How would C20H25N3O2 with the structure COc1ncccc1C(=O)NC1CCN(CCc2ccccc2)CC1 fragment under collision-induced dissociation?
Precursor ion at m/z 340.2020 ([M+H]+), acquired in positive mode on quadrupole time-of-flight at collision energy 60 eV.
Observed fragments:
77.0396 <159> C6H5+ / 78.0348 <219> C5H4N+ / 79.0551 <167> C6H7+ / 80.0516 <85> C5H6N+ / 103.0550 <160> C8H7+ / 105.0706 <999> C8H9+
106.0296 <49> C6H4NO+ / 108.0450 <60> C6H6NO+ / 136.0400 <339> C7H6NO2+ / 188.1441 <25> C13H18N+
CCS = 183.3
